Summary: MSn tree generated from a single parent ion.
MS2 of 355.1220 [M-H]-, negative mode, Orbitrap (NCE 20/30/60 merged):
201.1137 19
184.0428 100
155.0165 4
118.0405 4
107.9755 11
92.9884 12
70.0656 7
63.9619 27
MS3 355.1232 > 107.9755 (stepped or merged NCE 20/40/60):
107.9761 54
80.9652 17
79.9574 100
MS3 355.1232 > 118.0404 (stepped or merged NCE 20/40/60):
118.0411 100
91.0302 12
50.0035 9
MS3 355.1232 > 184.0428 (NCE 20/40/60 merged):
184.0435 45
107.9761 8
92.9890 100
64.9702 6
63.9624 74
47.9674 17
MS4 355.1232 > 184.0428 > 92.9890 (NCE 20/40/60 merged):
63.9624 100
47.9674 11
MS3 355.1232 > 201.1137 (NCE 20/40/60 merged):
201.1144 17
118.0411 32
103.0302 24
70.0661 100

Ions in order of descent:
C18H19N4O2S- -(C12H15NO2S)-> C6H4N3-
C18H19N4O2S- -(C10H9N3)-> C8H10NO2S- -(C7H7)-> CH3NO2S-
C18H19N4O2S- -(C7H6O2S)-> C11H13N4-
formula: C18H20N4O2S
smiles: CN(C1CCN(c2ccc(C#N)nc2)C1)S(=O)(=O)Cc1ccccc1
name: N-[1-(6-cyanopyridin-3-yl)pyrrolidin-3-yl]-N-methyl-1-phenylmethanesulfonamide
